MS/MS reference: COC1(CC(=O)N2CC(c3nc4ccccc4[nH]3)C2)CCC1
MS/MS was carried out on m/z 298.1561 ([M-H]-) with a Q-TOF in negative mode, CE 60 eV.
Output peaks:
dominant, >30%: 143.062. intermediate, 5-30%: 117.046 141.045.
